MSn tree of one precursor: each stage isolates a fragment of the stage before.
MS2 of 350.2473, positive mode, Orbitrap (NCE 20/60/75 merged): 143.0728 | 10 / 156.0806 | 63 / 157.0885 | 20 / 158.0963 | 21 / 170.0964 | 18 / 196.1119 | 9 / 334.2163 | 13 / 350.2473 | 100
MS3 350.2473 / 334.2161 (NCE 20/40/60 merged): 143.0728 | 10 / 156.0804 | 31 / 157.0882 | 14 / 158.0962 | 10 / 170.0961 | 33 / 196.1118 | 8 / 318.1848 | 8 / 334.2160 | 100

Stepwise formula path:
C24H32NO+, minus CH4 gives C23H28NO+
So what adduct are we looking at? [M+H]+. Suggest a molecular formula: C24H31NO. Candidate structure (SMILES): CC12CCC(O)CC1=CCC1C2CCC2(C)C(c3cccnc3)=CCC12. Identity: Abiraterone.
